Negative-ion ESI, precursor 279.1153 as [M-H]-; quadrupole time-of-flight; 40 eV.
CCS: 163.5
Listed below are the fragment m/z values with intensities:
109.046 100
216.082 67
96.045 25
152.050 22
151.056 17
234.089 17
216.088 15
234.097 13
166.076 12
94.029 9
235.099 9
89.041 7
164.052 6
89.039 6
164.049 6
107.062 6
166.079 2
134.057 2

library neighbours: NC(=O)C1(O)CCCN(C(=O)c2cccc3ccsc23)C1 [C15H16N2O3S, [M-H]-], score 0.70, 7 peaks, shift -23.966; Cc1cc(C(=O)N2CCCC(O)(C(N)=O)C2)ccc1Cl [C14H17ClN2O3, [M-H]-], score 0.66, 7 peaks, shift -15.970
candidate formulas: C14H17FN2O3 (+0.9 ppm), C12H19F3N2S (+1.7 ppm), C17H16N2O2 (+5.0 ppm), C12H14F2N6 (-7.9 ppm); 25 CHNOPSFCl formulas within 10 ppm
formula: C14H17FN2O3
fragments: 216.088 C12H12N2O2-; 216.082 C13H11FNO-; 151.056 C9H8FO-; 109.046 C7H6F-; 96.045 C5H6NO-
groups: amide; alcohol; benzene ring; piperidine; aryl fluoride
smiles: Cc1cc(F)cc(C(=O)N2CCCC(O)(C(N)=O)C2)c1
